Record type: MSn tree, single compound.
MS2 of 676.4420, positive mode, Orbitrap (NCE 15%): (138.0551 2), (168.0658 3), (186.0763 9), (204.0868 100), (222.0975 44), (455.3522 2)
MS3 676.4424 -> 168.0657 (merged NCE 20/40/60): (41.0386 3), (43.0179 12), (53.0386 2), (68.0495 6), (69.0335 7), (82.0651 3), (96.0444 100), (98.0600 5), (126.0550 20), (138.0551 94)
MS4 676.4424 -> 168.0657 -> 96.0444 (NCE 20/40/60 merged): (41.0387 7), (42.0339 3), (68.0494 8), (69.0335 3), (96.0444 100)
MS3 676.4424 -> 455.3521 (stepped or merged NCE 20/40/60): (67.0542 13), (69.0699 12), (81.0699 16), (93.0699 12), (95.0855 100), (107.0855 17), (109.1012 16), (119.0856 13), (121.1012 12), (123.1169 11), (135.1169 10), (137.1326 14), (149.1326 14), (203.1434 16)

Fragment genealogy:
C38H62NO9+ -(C30H52O6)-> C8H10NO3+ -(C3H4O2)-> C5H6NO+
C38H62NO9+ -(C8H15NO6)-> C30H47O3+
1. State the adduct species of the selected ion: [M+H]+
2. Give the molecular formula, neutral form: C38H61NO9
3. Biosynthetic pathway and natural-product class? Terpenoids; Triterpenoids
4. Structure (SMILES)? CC(=O)NC1C(OC2CCC3(C)C(CCC4(C)C3CC=C3C5CC(C)(C)CCC5(C(=O)O)C(O)CC34C)C2(C)C)OC(CO)C(O)C1O
5. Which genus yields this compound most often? Tetrapleura
